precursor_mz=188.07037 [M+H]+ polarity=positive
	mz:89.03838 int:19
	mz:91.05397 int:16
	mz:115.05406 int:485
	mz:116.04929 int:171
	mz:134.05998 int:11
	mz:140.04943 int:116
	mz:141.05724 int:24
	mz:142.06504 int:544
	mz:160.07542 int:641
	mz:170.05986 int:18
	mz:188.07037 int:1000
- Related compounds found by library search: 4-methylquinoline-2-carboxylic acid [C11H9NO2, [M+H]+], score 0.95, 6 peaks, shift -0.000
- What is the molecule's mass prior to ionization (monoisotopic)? 187.0633
- Write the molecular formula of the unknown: C11H9NO2
- Main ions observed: 160.07542 C10H10NO+, 142.06504 C10H8N+, 140.04943 C10H6N+
- From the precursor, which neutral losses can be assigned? CO (carbon monoxide) to 160.07542, CH2O2 (formic acid (or H2O + CO)) to 142.06504
- Substructures: carboxylic acid; benzene ring; pyridine
- Proposed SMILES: Cc1ccc2nc(C(=O)O)ccc2c1
- Instrument: Orbitrap ID-X
- Energy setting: NCE 15/20/30/60 merged
